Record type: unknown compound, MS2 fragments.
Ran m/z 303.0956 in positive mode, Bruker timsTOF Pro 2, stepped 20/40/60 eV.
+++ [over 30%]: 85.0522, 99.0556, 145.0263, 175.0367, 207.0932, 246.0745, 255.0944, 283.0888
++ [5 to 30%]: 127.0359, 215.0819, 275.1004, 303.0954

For [M+H]+ the neutral molecule weighs 303.0956 - 1.0073 = 302.0883.
Mass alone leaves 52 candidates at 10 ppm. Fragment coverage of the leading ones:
C8H19FN4O3S2 +0.2 ppm, 88%
C8H19N2O8P +1.4 ppm, 72%
C13H13F3N2O3 +1.6 ppm, 96%
C8H14ClF3N6O +4.5 ppm, 67%
C7H14F3N6O2P +5.1 ppm, 89%
On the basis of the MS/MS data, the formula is C13H13F3N2O3 (+1.6 ppm; 7 rings and double bonds).
Top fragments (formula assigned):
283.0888 C13H13F2N2O3+, loss of hydrogen fluoride (FH)
255.0944 C12H13F2N2O2+, loss of CHFO
246.0745 C11H11F3NO2+, loss of C2H3NO
175.0367 C8H6F3O+, loss of C5H8N2O2
145.0263 C7H4F3+, loss of C6H10N2O3
99.0556 C4H7N2O+, loss of C9H7F3O2
85.0522 C4H7NO+, loss of C9H7F3NO2
Here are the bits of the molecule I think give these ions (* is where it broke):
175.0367 *COc1cccc(C(F)(F)F)c1
145.0263 *c1cccc(C(F)(F)F)c1
99.0556 *N1CCNC(=O)C1
85.0522 *CCNC(=O)C*
This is 4-{2-[3-(trifluoromethyl)phenoxy]acetyl}piperazin-2-one (C13H13F3N2O3): O=C1CN(C(=O)COc2cccc(C(F)(F)F)c2)CCN1
